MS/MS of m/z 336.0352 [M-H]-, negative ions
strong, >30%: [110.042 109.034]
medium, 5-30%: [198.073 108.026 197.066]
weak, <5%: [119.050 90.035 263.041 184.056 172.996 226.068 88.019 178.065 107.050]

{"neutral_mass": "337.0420", "candidate_formulas": "C14H10F2N3O3P (-0.9 ppm), C15H12FNO5S (+1.3 ppm), C12H17Cl2N3O2S (+1.8 ppm), C9H13FN5O4PS (+4.4 ppm), C21H5F2N3 (-7.9 ppm); 100 CHNOPSFCl formulas within 10 ppm", "formula": "C15H12FNO5S", "fragments": "119.050 C8H7O-; 110.042 C6H5FN-; 108.026 C6H3FN-; 90.035 C6H4N-", "name": "2-(1,3-dihydro-2-benzofuran-5-sulfonamido)-5-fluorobenzoic acid", "smiles": "O=C(O)c1cc(F)ccc1NS(=O)(=O)c1ccc2c(c1)COC2", "instrument": "Bruker timsTOF Pro 2", "collision_energy": "60 eV", "ccs": "170.2"}
